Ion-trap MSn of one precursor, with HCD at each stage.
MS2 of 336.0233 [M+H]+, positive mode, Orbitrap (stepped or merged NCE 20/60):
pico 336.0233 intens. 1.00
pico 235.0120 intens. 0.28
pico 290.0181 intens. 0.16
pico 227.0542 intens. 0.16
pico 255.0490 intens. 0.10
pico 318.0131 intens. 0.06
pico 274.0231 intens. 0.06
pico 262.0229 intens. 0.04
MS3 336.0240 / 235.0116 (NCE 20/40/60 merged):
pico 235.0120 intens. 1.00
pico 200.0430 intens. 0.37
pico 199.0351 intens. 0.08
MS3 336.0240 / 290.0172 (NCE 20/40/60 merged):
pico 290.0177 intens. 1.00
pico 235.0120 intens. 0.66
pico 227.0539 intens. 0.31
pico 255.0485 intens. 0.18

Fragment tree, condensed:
C16H9ClF2NO3+, minus CH2O2 gives C15H7ClF2NO+
1. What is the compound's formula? C16H8ClF2NO3
2. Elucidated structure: O=C(O)c1cn(-c2ccc(F)cc2)c2cc(Cl)c(F)cc2c1=O
